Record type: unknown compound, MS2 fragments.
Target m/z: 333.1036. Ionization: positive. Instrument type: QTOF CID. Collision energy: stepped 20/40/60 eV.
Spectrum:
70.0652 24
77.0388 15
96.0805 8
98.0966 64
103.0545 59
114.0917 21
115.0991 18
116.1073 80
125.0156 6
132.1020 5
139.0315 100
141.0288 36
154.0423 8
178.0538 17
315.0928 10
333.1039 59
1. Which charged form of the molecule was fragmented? [M+H]+
2. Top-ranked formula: C14H21ClN2O3S
3. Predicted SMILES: CC1CN(S(=O)(=O)NCCc2cccc(Cl)c2)CC(C)O1
